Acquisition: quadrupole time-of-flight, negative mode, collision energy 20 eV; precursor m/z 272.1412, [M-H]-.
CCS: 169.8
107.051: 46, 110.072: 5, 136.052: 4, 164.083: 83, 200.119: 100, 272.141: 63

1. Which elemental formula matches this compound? C15H19N3O2
2. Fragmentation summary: 200.119 C12H14N3-, 164.083 C8H10N3O-, 136.052 C6H6N3O-, 110.072 C5H8N3-, 107.051 C7H7O-
3. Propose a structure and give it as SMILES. CCc1c[nH]nc1NC(=O)C(C)Oc1ccc(C)cc1
